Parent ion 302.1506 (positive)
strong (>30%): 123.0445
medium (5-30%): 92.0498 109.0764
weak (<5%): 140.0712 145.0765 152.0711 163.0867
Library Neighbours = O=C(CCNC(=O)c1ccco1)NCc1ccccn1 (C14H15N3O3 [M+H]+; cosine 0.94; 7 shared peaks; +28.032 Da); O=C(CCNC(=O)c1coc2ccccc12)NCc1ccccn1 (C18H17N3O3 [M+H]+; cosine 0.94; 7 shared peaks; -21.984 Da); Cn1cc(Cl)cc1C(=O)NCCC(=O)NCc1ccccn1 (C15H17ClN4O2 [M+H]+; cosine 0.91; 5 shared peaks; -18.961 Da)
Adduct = [M+H]+
Neutral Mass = 301.1426
Candidate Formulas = C9H19N9OS (0.0 ppm), C11H22F3N3OS (-0.8 ppm), C16H19N3O3 (+2.3 ppm), C13H26ClF2NS (-3.1 ppm), C8H24ClN7OS (-6.1 ppm); 30 CHNOPSFCl formulas within 10 ppm
Formula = C16H19N3O3
Precursor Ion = C16H20N3O3+
Smiles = Cc1cc(C)c(C(=O)NCCC(=O)NCc2ccccn2)o1
Instrument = Bruker timsTOF Pro 2
Collision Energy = 40 eV
Ccs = 170.2
